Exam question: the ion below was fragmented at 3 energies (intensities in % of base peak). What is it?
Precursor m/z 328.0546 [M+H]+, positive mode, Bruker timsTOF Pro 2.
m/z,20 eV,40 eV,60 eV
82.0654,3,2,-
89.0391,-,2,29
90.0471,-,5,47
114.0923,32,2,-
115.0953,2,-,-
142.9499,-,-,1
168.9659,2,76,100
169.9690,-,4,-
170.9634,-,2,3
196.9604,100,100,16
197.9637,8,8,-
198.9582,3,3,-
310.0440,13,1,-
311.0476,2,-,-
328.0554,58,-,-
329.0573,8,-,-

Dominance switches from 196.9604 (C8H6BrO+) to 168.9659 (C7H6Br+) across the collision energy range.
Neutral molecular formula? C14H18BrNO3
What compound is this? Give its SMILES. COC1CC(CO)N(C(=O)c2cc(Br)ccc2C)C1
Compound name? [(2S,4S)-1-(5-bromo-2-methylbenzoyl)-4-methoxypyrrolidin-2-yl]methanol
